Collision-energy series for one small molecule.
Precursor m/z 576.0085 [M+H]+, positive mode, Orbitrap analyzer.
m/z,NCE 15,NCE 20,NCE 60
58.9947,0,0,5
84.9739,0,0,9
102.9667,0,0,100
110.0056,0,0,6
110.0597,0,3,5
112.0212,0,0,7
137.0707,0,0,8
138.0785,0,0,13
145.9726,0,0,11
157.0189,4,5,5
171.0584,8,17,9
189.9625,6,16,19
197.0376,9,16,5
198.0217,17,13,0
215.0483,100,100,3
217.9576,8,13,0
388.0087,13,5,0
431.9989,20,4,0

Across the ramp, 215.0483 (C8H11N2O3S+) is the base peak at the low end and 102.9667 (C3H3S2+) at the high end.
{"fragments": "431.9989 C14H14N3O7S3+; 217.9576 C6H4NO4S2+; 215.0483 C8H11N2O3S+; 197.0376 C8H9N2O2S+; 189.9625 C5H4NO3S2+; 145.9726 C4H4NOS2+; 102.9667 C3H3S2+", "formula": "C17H17N7O8S4", "name": "cefotetan", "smiles": "C(N)(=O)C(C(=O)O)=C1SC(C(=O)NC2(OC)C(=O)N3C(C(=O)O)=C(CSc4nnnn4C)CSC32)S1"}
